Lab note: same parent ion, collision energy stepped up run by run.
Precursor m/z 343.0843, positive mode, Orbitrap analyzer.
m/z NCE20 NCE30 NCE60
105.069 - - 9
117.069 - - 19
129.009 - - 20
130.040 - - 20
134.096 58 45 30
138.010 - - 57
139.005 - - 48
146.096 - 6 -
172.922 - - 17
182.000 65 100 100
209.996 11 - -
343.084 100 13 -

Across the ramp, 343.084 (C18H16ClN2O3+) is the base peak at the low end and 182.000 (C8H5ClNO2+) at the high end.
{"adduct": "[M+H]+", "fragments": "209.996 C9H5ClNO3+; 182.000 C8H5ClNO2+; 138.010 C7H5ClN+; 134.096 C9H12N+; 117.069 C9H9+", "formula": "C18H15ClN2O3", "smiles": "O=C(Cn1c(=O)oc2ccc(Cl)cc21)N1CCc2ccccc2C1"}
